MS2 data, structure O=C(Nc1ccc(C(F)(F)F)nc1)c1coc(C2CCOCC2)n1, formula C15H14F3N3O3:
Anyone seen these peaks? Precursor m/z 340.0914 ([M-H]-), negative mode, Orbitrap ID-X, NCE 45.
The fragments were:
strong (>30%): 152.0720 [C8H10NO2-] 161.0335 [C6H4F3N2-] 187.0127 [C7H2F3N2O-] 199.0367 200.0445 312.0971 [C14H13F3N3O2-] 340.0917 [C15H13F3N3O3-]
medium (5-30%): 41.9985 [CNO-] 146.0226 [C6H3F3N-] 185.0336 213.1036 227.0316 228.0393 [C9H5F3N3O-] 239.0804 255.0265 264.0959 [C13H12F2N3O-] 269.0911 283.0942 [C13H12F3N3O-] 284.1021 [C13H13F3N3O-] 296.1020 [C14H13F3N3O-]
